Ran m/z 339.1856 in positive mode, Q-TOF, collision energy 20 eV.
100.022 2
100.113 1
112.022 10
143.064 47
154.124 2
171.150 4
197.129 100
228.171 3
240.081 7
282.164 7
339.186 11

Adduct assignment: [M+H]+
Give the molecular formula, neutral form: C16H26N4O2S
Assign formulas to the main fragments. 240.081 C10H14N3O2S+; 197.129 C10H17N2O2+; 171.150 C9H19N2O+; 143.064 C6H11N2S+; 112.022 C5H6NS+
Calc. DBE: 6
Structure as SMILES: Cc1ncc(CN(C)C(=O)NCCC(=O)N2CCCCCC2)s1
Molecule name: 1-[3-(azepan-1-yl)-3-oxopropyl]-3-methyl-3-[(2-methyl-1,3-thiazol-5-yl)methyl]urea
